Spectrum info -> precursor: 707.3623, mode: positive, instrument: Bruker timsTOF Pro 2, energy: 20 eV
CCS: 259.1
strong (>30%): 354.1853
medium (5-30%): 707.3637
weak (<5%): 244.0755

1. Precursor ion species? [2M+H]+
2. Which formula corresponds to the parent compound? C17H27N3O3S
3. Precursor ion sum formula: C34H55N6O6S2+
4. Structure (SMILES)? CC(NC(=O)NC1CCCCCCC1)c1cccc(S(N)(=O)=O)c1
